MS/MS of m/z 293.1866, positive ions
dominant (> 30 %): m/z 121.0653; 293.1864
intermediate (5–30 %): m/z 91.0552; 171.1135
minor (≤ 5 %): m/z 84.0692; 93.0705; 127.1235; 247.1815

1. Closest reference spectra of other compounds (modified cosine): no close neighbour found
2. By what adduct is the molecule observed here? [M+H]+
3. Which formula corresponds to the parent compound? C16H24N2O3
4. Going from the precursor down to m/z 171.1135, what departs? C8H10O
5. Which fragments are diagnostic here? 91.0552 = benzyl/tropylium
6. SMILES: CCC(C(=O)O)N1CCN(Cc2ccccc2OC)CC1
7. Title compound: 2-{4-[(2-methoxyphenyl)methyl]piperazin-1-yl}butanoic acid
8. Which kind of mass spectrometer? Bruker timsTOF Pro 2
9. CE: 20 eV
10. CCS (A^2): 167.8
